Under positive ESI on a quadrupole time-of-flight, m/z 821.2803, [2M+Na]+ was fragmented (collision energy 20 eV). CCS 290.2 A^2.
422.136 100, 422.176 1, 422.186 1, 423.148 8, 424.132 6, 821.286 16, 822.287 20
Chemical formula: C20H22ClN5O2
Calculate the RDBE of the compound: 12
